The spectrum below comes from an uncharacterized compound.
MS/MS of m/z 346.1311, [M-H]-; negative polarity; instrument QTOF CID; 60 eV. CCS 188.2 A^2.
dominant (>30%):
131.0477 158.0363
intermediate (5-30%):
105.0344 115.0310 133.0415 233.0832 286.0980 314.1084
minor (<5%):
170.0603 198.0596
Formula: C19H17N5O2
Smiles: COc1ccccc1-c1nn(C)cc1C(=O)Nc1cccc2cn[nH]c12
